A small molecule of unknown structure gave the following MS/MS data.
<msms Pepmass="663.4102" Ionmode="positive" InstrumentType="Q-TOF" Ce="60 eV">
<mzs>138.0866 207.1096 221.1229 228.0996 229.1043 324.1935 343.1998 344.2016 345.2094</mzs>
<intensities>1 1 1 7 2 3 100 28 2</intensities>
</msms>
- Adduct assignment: [2M+Na]+
- Proposed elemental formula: C18H28N2O3
- Chemical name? 3-[1-(2,6-dimethylphenoxy)propan-2-yl]-1-methyl-1-(oxan-4-yl)urea
- Structure, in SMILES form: c1ccc(C)c(OCC(C)NC(=O)N(C)C2CCOCC2)c1C
